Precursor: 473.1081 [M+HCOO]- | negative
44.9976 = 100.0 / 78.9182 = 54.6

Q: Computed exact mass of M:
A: 428.1099
Q: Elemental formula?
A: C22H25BrN2O2
Q: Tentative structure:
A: Cc1ccccc1CNC(=O)C1(C)CCCN(C(=O)c2ccccc2Br)C1
Q: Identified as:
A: 1-(2-bromobenzoyl)-3-methyl-N-[(2-methylphenyl)methyl]piperidine-3-carboxamide
Q: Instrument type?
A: Orbitrap ID-X
Q: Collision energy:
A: 60% (normalized)
